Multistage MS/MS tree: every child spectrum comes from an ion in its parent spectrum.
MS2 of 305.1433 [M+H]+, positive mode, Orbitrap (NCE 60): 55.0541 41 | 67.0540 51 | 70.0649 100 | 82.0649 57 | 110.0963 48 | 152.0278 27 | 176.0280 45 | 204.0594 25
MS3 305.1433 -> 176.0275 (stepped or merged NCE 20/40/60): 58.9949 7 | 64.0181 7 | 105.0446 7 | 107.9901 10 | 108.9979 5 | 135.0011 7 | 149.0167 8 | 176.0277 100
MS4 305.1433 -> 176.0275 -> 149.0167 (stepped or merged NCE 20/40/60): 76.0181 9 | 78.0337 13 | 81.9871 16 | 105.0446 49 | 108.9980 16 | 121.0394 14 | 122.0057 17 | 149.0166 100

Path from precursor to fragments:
C15H21N4OS+ -(C7H15NO)-> C8H6N3S+ -(CHN)-> C7H5N2S+
Top-ranked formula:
C15H20N4OS
Any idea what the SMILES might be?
C1C(Nc2nc3cnccc3s2)CCN1C1CCOCC1
